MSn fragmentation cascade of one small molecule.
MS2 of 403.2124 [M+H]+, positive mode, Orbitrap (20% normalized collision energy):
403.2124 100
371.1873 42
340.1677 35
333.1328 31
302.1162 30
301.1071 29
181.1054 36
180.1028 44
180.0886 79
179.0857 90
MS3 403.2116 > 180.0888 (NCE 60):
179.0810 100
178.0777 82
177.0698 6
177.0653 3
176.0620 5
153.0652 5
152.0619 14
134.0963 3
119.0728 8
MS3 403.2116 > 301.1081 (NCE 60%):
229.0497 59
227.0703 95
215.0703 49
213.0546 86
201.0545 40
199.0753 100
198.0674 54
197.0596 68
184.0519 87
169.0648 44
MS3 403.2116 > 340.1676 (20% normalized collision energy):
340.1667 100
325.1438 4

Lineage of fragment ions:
C23H31O6+ -(C6H14O)-> C17H17O5+
C23H31O6+ -(C2H7O2)-> C21H24O4+
formula: C23H30O6
np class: Shikimates and Phenylpropanoids / Lignans / Dibenzocyclooctadienes lignans
smiles: COc1cc2c(c(O)c1OC)-c1c(cc(OC)c(OC)c1OC)CC(C)C(C)C2
name: Schisanhenol
